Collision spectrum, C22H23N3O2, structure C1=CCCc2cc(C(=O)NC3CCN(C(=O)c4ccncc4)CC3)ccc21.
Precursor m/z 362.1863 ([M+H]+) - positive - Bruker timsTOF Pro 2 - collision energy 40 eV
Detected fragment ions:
157.0655: 100 C11H9O+ / 129.0704: 13 C10H9+ / 135.0560: 7 C7H7N2O+ / 128.0622: 7 C10H8+ / 189.1029: 7 C11H13N2O+ / 80.0501: 4 C5H6N+ / 127.0549: 2 C10H7+
